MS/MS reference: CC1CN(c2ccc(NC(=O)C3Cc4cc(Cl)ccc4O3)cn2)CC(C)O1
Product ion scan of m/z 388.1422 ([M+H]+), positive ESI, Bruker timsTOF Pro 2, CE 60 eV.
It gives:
109.064 : 951; 119.024 : 322 <C6H3N2O+>; 125.016 : 553 <C7H6Cl+>; 134.072 : 483 <C7H8N3+>;
135.043 : 921; 148.051 : 311 <C7H6N3O+>; 149.095 : 311; 150.103 : 604 <C8H12N3+>;
160.051 : 415 <C8H6N3O+>; 176.082 : 1000 <C9H10N3O+>; 286.075 : 359 <C15H13ClN3O+>; 302.106 : 453 <C16H17ClN3O+>
Collision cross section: 205.1
